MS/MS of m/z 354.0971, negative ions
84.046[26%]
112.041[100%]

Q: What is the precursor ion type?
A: [M+HCOO]-
Q: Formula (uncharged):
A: C13H16ClN5O2
Q: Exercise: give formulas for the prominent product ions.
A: 112.041 C5H6NO2-; 84.046 C4H6NO-
Q: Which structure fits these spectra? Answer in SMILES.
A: CNC(=O)C1CC(=O)N(C2CN(c3ncc(Cl)cn3)C2)C1
Q: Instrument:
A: Bruker timsTOF Pro 2
Q: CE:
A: 60 eV
Q: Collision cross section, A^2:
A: 185.6
